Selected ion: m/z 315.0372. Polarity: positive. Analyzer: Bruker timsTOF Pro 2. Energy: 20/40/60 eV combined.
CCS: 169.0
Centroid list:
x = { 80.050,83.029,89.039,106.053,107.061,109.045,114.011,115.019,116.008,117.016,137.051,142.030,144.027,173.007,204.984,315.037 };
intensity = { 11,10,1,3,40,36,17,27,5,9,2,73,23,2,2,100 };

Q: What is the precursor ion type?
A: [M+H]+
Q: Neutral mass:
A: 314.0292
Q: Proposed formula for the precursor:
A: C13H13ClFN2O2S+
Q: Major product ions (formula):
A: 114.011 C5H5ClN+, 109.045 C7H6F+, 107.061 C6H7N2+
Q: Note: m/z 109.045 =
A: C7H6F+
Q: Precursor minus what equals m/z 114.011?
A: C8H8FNO2S
Q: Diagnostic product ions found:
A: 109.045 = fluorobenzyl
Q: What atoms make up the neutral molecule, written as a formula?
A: C13H12ClFN2O2S
Q: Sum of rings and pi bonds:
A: 8
Q: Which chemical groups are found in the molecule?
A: aniline nitrogen; sulfonamide; benzene ring; pyridine; aryl fluoride; aryl chloride
Q: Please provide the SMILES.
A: Cc1cc(S(=O)(=O)Nc2ccnc(C)c2Cl)ccc1F
Q: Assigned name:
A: N-(3-chloro-2-methylpyridin-4-yl)-4-fluoro-3-methylbenzene-1-sulfonamide
